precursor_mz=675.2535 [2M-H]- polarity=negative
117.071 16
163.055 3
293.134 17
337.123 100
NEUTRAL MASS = 338.1300
FORMULA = C16H22N2O4S
FRAGMENTS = 337.123 C16H21N2O4S-, 117.071 C9H9-
SMILES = CC1CCN(S(=O)(=O)N2CC(C(=O)O)C(c3ccccc3)C2)C1
INSTRUMENT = Bruker timsTOF Pro 2
COLLISION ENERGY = stepped 20/40/60 eV
CCS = 248.4
